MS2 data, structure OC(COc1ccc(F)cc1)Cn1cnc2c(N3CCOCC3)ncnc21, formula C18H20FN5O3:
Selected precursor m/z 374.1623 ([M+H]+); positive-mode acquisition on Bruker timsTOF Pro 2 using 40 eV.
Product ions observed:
# +++ (> 30 %)
219.1120,374.1628 [C18H21FN5O3+],246.1357,218.1045,206.1050,162.0789
# ++ (5–30 %)
262.1306,175.0859,330.1370 [C16H17FN5O2+],232.1206,174.0786,189.1012
CCS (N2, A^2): 190.2
